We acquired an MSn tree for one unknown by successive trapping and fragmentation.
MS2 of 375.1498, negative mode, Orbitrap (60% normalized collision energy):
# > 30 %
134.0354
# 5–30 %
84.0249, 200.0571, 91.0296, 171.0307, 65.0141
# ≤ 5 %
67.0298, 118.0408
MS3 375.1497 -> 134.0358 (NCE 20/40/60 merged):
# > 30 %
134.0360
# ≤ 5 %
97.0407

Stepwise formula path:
C16H17F2N8O- -(C10H13F2N5)-> C6H4N3O-
What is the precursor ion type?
[M-H]-
Chemical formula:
C16H18F2N8O
Q: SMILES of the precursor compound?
O=C(Nc1cnn(Cc2nnc3n2CCCC3)c1)c1ccnn1CC(F)F
